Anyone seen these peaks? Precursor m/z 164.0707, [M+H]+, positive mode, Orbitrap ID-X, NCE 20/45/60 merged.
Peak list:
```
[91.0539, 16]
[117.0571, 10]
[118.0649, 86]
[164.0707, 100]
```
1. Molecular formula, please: C9H9NO2
2. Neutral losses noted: CH2O2 (formic acid (or H2O + CO)) to 118.0649
3. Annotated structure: O=C(O)C1Cc2cccnc2C1
